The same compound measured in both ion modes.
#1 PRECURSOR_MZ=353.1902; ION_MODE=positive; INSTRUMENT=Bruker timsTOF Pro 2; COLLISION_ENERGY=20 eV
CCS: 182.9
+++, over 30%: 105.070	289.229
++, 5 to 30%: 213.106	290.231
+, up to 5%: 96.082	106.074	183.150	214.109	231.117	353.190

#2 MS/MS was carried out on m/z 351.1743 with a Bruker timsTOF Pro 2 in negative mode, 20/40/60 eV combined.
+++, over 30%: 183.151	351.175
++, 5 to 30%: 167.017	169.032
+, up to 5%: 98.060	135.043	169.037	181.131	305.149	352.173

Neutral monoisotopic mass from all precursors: 352.1829 from 353.1902 as [M+H]+, 352.1816 from 351.1743 as [M-H]-.
1. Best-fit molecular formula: C18H28N2O3S
2. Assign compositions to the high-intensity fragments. from the [M-H]- precursor, 183.151 C10H19N2O-; 169.032 C8H9O2S-; 167.017 C8H7O2S-
3. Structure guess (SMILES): Cc1cccc(CS(=O)(=O)N2CCCC(CNC(=O)C(C)C)C2)c1
